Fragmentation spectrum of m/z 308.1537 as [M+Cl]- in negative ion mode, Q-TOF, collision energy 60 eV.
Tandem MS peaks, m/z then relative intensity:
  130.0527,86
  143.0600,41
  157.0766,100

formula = C16H23N3O
smiles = CC1CN(CCCc2nc3ccccc3[nH]2)CC(C)O1
